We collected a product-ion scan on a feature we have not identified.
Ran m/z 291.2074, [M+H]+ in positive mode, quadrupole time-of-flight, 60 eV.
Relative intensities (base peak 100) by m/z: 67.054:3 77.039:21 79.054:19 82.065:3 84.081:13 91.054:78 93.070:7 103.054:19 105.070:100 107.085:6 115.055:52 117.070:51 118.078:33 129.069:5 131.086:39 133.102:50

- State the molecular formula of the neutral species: C17H26N2O2
- Predicted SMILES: COC1CCN(C(=O)NC(C)c2cc(C)ccc2C)CC1
